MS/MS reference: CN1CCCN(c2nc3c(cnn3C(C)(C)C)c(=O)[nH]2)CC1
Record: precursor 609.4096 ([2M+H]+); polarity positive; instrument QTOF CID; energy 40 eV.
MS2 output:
[249.1465 [24] C11H17N6O+ | 305.2091 [100] C15H25N6O+]
CCS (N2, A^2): 233.1
